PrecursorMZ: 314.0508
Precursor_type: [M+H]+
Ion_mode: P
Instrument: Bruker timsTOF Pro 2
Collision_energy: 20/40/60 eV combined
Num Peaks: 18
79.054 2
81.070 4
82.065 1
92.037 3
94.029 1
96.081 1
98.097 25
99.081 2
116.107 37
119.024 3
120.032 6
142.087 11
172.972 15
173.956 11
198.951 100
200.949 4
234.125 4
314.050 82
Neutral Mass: 313.0426
Precursor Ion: C12H17BrN3O2+
Fragments: 234.125 C12H16N3O2+, 198.951 C6H4BrN2O+, 172.972 C5H6BrN2+, 142.087 C7H12NO2+, 120.032 C6H4N2O+, 116.107 C6H14NO+, 98.097 C6H12N+, 81.070 C6H9+
Neutral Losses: BrH (hydrogen bromide) to 234.125
Formula: C12H16BrN3O2
Rdbe: 6
Groups: alcohol, urea, pyridine, pyrrolidine, aryl bromide
Smiles: CC(O)C1CCN(C(=O)Nc2ccncc2Br)C1
Name: N-(3-bromopyridin-4-yl)-3-(1-hydroxyethyl)pyrrolidine-1-carboxamide
